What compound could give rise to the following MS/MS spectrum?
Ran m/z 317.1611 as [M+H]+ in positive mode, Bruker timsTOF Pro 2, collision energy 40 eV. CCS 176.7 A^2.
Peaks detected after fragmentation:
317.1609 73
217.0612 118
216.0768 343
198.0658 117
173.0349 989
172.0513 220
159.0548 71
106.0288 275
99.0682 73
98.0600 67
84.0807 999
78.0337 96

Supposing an [M+H]+ ion, M works out to 317.1611 - 1.0073 = 316.1538 Da.
37 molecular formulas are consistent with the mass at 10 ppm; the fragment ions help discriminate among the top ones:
C8H22ClFN8O2 0.0 ppm, 75%
C16H20N4O3 +0.9 ppm, 100%
C9H20N10OS -1.3 ppm, 88%
C11H21ClN8O +3.6 ppm, 88%
C12H16N10O +9.4 ppm, 97%
m/z 217.0612 is explained by C16H20N4O3 as C11H9N2O3+; no subformula of C12H16N10O matches it.
With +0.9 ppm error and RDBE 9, C16H20N4O3 fits the fragments better than the alternatives.
Reading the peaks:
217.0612 C11H9N2O3+, loss of C5H12N2
216.0768 C11H10N3O2+, loss of C5H11NO
198.0658 C11H8N3O+, loss of C5H13NO2
173.0349 C9H5N2O2+, loss of C7H16N2O
172.0513 C9H6N3O+, loss of C7H15NO2
106.0288 C6H4NO+, loss of C10H17N3O2
84.0807 C5H10N+, loss of C11H11N3O3
Observed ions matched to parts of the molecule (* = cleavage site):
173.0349 *C(=O)c1cc(-c2ccncc2)on1
84.0807 *CC(*)CN(C)C
Taken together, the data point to CN(C)CC1CN(C(=O)c2cc(-c3ccncc3)on2)CCO1 (C16H20N4O3).
